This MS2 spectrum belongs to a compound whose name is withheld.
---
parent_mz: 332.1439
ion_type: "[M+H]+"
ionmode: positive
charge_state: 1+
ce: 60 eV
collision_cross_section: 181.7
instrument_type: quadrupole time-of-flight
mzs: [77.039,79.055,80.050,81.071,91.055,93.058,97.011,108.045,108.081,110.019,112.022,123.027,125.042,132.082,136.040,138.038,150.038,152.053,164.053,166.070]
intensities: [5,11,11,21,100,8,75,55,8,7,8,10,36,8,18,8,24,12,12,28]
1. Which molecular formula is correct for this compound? C17H21N3O2S
2. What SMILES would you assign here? Cc1cc(C(=O)N(C)CC2CCCc3sc(C)nc32)cc(O)n1
